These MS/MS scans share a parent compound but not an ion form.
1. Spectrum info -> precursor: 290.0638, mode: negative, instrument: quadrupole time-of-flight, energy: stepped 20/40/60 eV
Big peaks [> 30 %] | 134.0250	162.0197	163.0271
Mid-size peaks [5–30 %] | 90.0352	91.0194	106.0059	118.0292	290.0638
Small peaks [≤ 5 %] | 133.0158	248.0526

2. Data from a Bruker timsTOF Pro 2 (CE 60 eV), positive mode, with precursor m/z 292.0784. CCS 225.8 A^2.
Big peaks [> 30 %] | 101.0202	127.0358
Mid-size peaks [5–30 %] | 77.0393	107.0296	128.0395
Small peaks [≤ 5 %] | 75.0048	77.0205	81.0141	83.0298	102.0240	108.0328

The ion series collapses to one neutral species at 291.0711 from 290.0638 as [M-H]-; 291.0711 from 292.0784 as [M+H]+.
Q: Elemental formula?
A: C15H11F2NO3
Q: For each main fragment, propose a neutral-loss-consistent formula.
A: from the [M+H]+ precursor, 127.0358 C7H5F2+; 107.0296 C7H4F+
Q: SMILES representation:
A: O=C1COc2cccc(OCc3ccc(F)c(F)c3)c2N1
